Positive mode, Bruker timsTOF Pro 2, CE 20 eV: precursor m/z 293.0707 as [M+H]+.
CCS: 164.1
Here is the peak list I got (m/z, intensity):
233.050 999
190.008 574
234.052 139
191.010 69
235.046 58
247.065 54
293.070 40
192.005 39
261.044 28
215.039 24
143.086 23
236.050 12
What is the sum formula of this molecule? C12H12N4O3S. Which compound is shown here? methyl (2S)-2-{[2-(pyrazin-2-yl)-1,3-thiazol-4-yl]formamido}propanoate. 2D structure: COC(=O)C(C)NC(=O)c1csc(-c2cnccn2)n1.
